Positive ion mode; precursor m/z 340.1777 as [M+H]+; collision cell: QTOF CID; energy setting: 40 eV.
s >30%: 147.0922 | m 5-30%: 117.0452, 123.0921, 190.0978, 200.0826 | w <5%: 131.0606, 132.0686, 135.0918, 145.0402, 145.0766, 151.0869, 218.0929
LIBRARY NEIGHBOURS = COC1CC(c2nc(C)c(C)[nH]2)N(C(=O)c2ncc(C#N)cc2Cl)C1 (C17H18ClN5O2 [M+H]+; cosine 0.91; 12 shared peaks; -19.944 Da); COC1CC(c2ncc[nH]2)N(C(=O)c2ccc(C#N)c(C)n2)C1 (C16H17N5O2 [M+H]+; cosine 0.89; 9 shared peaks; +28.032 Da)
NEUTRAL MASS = 339.1695
FORMULA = C18H21N5O2
PRECURSOR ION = C18H22N5O2+
FRAGMENTS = 200.0826 C11H10N3O+, 190.0978 C10H12N3O+, 147.0922 C9H11N2+, 145.0402 C8H5N2O+, 123.0921 C7H11N2+, 117.0452 C7H5N2+
GROUPS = amide, methoxy, nitrile, pyridine, pyrrolidine, imidazole
NAME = 6-[(2S,4R)-2-(4,5-dimethyl-1H-imidazol-2-yl)-4-methoxypyrrolidine-1-carbonyl]-4-methylpyridine-3-carbonitrile
SMILES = COC1CC(c2nc(C)c(C)[nH]2)N(C(=O)c2cc(C)c(C#N)cn2)C1
